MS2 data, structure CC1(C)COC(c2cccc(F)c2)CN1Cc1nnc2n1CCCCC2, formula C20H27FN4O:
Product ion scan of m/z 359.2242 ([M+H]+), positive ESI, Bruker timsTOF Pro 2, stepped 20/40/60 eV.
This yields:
strong (>30%): 359.225 [C20H28FN4O+] 222.130 [C13H17FNO+] 150.073 [C9H9FN+]
medium (5-30%): 148.057 [C9H7FN+] 135.049 [C8H6FN+] 123.061 [C8H8F+] 109.046 [C7H6F+] 103.055
CCS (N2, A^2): 190.7
